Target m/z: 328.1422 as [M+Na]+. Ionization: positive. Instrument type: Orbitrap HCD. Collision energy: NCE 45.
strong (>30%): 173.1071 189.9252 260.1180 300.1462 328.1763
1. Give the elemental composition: C19H19N3O
2. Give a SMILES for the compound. CCN(C)C(=O)c1cc(-c2ccccc2)n(-c2ccccc2)n1
